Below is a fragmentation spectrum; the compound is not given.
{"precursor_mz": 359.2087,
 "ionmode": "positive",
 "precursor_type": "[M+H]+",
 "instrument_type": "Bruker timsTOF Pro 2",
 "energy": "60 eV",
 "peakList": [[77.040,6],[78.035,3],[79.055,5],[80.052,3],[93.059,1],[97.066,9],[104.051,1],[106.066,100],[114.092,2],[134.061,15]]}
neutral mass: 358.2005
precursor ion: C19H27N4O3+
fragments: 134.061 C8H8NO+; 106.066 C7H8N+; 97.066 C6H9O+; 79.055 C6H7+; 78.035 C5H4N+; 77.040 C6H5+
formula: C19H26N4O3
rdbe: 9
groups: amide; pyridine
smiles: CC(C)c1noc(C(NC(=O)CCc2ccncc2)C2CCOCC2)n1
